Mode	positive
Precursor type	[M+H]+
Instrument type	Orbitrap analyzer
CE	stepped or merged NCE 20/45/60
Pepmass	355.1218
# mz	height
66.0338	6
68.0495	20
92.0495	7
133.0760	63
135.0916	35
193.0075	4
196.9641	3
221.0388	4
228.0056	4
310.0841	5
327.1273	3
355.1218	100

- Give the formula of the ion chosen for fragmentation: C18H19N4O2S+
- Interpreted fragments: 193.0075 C8H5N2O2S+; 135.0916 C8H11N2+; 133.0760 C8H9N2+
- Deduce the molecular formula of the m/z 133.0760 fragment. C8H9N2+
- Elemental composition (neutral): C18H18N4O2S
- Functional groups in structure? amide; benzene ring; thiazole; pyrimidine
- Name: 2-Cyclopropyl-N-(6-ethoxy-1,3-benzothiazol-2-yl)-6-methylpyrimidine-4-carboxamide
- Which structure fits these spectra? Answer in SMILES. CCOc1ccc2nc(NC(=O)c3cc(C)nc(C4CC4)n3)sc2c1
